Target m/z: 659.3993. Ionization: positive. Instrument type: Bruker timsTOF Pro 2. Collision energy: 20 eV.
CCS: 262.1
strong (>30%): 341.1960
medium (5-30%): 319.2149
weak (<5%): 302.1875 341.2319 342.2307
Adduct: [2M+Na]+
Formula: C17H26N4O2
Fragments: 341.1960 C17H26N4NaO2+
